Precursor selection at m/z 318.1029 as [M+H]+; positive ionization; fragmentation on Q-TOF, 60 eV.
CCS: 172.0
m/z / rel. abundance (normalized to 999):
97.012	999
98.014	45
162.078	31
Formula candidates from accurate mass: C14H15N5O2S (+3.1 ppm), C11H25ClNO3PS (-7.9 ppm), C12H25Cl2NO2S (-8.5 ppm); 57 CHNOPSFCl formulas within 10 ppm. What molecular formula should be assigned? C14H15N5O2S. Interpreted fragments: 162.078 C7H8N5+; 97.012 C5H5S+. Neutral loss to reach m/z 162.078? C7H8O2S. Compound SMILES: COC(=O)Cn1ncc2c(N(C)Cc3ccsc3)ncnc21.
